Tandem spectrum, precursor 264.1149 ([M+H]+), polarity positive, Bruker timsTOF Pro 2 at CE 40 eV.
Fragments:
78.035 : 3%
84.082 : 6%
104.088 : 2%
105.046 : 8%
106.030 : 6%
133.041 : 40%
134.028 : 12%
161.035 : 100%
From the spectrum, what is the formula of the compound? C13H14FN3O2. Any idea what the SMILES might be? CC1(F)CCN(C(=O)c2cc(-c3ccoc3)n[nH]2)C1. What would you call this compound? 5-(3-fluoro-3-methylpyrrolidine-1-carbonyl)-3-(furan-3-yl)-1H-pyrazole.
